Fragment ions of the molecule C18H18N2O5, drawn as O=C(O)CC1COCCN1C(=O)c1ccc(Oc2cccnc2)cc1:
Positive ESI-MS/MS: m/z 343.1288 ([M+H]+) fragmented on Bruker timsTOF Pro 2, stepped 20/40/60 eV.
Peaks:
115.054	9
141.058	8	C10H7N+
142.065	8	C10H8N+
170.060	4	C11H8NO+
171.068	4	C11H9NO+
198.056	100	C12H8NO2+
216.066	2	C12H10NO3+
343.129	2	C18H19N2O5+
